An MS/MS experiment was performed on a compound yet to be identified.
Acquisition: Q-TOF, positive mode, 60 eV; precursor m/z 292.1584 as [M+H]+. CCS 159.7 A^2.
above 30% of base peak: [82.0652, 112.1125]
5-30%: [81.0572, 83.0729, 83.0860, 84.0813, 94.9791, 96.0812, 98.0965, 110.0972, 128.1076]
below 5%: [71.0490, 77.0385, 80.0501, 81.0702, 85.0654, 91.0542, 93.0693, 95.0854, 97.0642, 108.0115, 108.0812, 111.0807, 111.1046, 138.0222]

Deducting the [M+H]+ adduct from the precursor gives 292.1584 - 1.0073 = 291.1511 Da.
Taking C13H25NO4S from the 15 candidates at 10 ppm (+2.4 ppm error, RDBE 2).
Product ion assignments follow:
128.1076 C7H14NO+, loss of C6H12O3S
112.1125 C7H14N+, loss of C6H12O4S
110.0972 C7H12N+, loss of C6H14O4S
98.0965 C6H12N+, loss of C7H14O4S
96.0812 C6H10N+, loss of C7H16O4S
84.0813 C5H10N+, loss of C8H16O4S
83.0860 C6H11+, loss of C7H15NO4S
83.0729 C5H9N+, loss of C8H17O4S
82.0652 C5H8N+, loss of C8H18O4S
Each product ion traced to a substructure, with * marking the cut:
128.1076 *OCC1CCCN(*)CC1
112.1125 *CC1CCCN(*)CC1
110.0972 *CC1CCCN(*)CC1
98.0965 *C1CCCN(*)CC1
Pretty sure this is COCC1CCCN(S(=O)(=O)CC2CCCO2)CC1 - formula checks out as C13H25NO4S.
